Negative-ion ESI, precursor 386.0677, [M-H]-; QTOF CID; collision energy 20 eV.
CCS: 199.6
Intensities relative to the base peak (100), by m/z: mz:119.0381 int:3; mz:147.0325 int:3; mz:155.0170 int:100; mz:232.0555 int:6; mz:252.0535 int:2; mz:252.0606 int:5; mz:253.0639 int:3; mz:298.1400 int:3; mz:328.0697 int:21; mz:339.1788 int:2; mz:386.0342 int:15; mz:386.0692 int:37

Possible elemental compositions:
C17H16F3NO4S (-0.6 ppm), C10H19ClF4N3O4P (+3.1 ppm), C14H18ClN5O4S (-4.7 ppm), C21H14N3O3P (-5.9 ppm), C15H18FN3O4S2 (+7.0 ppm); 163 CHNOPSFCl formulas within 10 ppm
Elemental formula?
C17H16F3NO4S
Ion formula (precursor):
C17H15F3NO4S-
Interpreted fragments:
155.0170 C7H7O2S-, 147.0325 C8H5NO2-, 119.0381 C7H5NO-
Which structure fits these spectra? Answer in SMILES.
CS(=O)(=O)c1ccccc1C(=O)NCc1ccc(OCC(F)(F)F)cc1
